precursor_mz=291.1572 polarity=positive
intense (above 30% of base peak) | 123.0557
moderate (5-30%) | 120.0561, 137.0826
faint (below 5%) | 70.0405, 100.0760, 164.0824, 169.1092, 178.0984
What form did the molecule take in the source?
[M+H]+
Possible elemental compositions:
C15H21F3O2 (+1.9 ppm), C13H18N6O2 (+2.8 ppm), C8H19ClN10 (+5.7 ppm), C8H18F4N6O (+7.2 ppm); 21 CHNOPSFCl formulas within 10 ppm
Molecular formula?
C13H18N6O2
Molecular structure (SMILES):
CCc1cc(C(=O)N2CC(OC)CC2c2ncn[nH]2)[nH]n1
Which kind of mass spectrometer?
Bruker timsTOF Pro 2
Which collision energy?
40 eV
Collision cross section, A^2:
166.0
